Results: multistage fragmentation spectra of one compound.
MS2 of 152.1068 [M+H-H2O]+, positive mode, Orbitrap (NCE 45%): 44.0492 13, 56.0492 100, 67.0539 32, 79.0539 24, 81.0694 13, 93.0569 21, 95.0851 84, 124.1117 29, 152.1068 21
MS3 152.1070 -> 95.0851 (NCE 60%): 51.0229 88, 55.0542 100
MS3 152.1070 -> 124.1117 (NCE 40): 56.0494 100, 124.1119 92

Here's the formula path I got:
C9H14NO+ -(C2H3NO)-> C7H11+
C9H14NO+ -(CO)-> C8H14N+
formula: C9H15NO2
smiles: O=C(O)C1C2CCCC1CNC2
